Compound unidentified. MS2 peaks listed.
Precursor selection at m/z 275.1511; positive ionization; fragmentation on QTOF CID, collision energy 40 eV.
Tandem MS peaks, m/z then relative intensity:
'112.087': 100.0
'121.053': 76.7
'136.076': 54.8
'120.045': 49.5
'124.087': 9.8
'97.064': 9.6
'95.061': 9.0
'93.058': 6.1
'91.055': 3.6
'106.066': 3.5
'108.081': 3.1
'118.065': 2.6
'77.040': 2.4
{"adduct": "[M+H]+", "formula": "C14H18N4O2", "smiles": "COc1ccccc1NCC(=O)Nc1cc(C)nn1C", "name": "N-(1,3-dimethyl-1H-pyrazol-5-yl)-2-[(2-methoxyphenyl)amino]acetamide"}
